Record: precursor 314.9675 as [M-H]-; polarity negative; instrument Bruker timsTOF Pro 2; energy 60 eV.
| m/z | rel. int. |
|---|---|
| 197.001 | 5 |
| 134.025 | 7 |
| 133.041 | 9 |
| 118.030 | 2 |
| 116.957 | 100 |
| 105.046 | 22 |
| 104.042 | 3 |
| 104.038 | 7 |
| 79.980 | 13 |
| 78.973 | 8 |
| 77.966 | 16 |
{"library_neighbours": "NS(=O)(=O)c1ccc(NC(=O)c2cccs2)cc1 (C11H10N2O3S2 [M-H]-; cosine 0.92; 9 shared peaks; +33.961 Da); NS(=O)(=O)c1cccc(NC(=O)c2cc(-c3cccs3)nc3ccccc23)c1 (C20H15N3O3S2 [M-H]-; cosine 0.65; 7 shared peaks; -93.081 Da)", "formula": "C11H9ClN2O3S2", "fragments": "116.957 C4H2ClS-; 79.980 H2NO2S-; 78.973 HNO2S-; 77.966 NO2S-", "smiles": "c1cc(S(N)(=O)=O)ccc1NC(=O)c1sccc1Cl"}
